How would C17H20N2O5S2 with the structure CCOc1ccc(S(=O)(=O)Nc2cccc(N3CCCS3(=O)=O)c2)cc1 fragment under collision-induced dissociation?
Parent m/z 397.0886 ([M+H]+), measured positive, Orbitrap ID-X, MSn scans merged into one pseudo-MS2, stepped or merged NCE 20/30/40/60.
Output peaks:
212.0615	100	C9H12N2O2S+
185.0266	37	C8H9O3S+
149.0707	18
139.0751	12
120.0680	73	C7H8N2+
93.0572	89	C6H7N+
92.0494	12	C6H6N+
65.0385	16	C5H5+
